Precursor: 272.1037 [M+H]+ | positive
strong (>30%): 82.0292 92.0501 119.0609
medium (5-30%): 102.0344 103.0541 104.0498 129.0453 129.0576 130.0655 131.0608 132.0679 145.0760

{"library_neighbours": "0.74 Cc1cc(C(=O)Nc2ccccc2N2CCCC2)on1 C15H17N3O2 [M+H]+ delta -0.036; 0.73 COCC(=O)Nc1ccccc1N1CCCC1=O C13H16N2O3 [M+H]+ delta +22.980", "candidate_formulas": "C6H15ClFN7O2 (+1.6 ppm), C14H13N3O3 (+2.7 ppm), C11H17N3O3S (-9.7 ppm); 25 CHNOPSFCl formulas within 10 ppm", "formula": "C14H13N3O3", "fragments": "132.0679 C8H8N2+; 131.0608 C8H7N2+; 129.0453 C8H5N2+; 119.0609 C7H7N2+; 104.0498 C7H6N+; 102.0344 C7H4N+; 92.0501 C6H6N+; 82.0292 C4H4NO+", "smiles": "c1cccc2c1N(C(=O)c1c(C)noc1C)CC(=O)N2", "instrument": "Bruker timsTOF Pro 2", "collision_energy": "60 eV", "ccs": "160.4"}
